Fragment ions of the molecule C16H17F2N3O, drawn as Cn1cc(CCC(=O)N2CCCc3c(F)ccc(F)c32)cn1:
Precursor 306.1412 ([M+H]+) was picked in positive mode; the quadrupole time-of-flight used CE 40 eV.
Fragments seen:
strong (>30%): 95.061
medium (5-30%): 170.078 [C9H10F2N+] 142.047 [C7H6F2N+]
weak (<5%): 137.071 [C7H9N2O+] 109.077 [C6H9N2+]
CCS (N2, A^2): 173.5
